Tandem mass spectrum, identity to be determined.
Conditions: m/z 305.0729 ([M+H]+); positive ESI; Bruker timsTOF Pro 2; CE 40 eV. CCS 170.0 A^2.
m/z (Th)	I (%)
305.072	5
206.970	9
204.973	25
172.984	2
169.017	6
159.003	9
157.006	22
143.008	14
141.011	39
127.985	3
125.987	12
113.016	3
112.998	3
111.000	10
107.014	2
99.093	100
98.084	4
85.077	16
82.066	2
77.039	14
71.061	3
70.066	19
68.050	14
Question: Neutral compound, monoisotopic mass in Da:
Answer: 304.0648
Question: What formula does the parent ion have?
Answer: C12H18ClN2O3S+
Question: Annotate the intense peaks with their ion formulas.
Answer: 204.973 C7H6ClO3S+, 125.987 C6H3ClO+, 111.000 C6H4Cl+, 99.093 C5H11N2+, 85.077 C4H9N2+, 77.039 C6H5+, 70.066 C4H8N+, 68.050 C4H6N+
Question: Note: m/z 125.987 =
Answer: C6H3ClO+
Question: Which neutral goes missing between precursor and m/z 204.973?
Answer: C5H12N2
Question: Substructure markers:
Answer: 77.039 = phenyl
Question: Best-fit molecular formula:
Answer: C12H17ClN2O3S
Question: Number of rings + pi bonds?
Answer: 5
Question: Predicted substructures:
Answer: methoxy; secondary amine; sulfonamide; benzene ring; aryl chloride
Question: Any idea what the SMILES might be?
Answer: COc1ccc(S(=O)(=O)N2CCCNCC2)cc1Cl
